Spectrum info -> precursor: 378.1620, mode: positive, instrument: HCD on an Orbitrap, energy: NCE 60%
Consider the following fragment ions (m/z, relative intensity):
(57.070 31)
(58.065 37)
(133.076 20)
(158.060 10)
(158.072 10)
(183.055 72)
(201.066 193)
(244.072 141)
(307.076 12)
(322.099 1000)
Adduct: [M+H]+
So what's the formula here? C22H20FN3O2
Assigned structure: CC(C)Cn1c(-c2ccc(F)cc2)nc2c(c(=O)c3ccccc3n2C)c1=O
